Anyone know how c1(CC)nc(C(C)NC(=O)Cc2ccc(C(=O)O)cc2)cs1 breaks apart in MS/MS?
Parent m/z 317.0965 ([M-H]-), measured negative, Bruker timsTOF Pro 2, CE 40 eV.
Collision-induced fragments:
Major, >30%: 138.038 [C7H8NS-] 155.065 [C7H11N2S-] 184.077 109.040 116.050 [C8H6N-]
Moderate, 5-30%: 91.054 [C7H7-] 141.025 117.033 [C8H5O-]
Collision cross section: 198.7
